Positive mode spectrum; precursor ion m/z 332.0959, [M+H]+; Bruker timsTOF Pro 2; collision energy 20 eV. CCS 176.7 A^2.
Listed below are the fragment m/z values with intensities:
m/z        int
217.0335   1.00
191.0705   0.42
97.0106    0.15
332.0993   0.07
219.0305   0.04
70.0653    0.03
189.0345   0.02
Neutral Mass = 331.0878
Precursor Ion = C17H18NO4S+
Fragments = 217.0335 C12H9O2S+; 97.0106 C5H5S+
Diagnostic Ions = 70.0653 = pyrrolinium (proline/pyrrolidine immonium)
Formula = C17H17NO4S
Rdbe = 10
Groups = carboxylic acid, amide, benzene ring, pyrrolidine, thiophene
Smiles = O=C(O)C1CCCN1C(=O)c1cccc(OCc2cccs2)c1
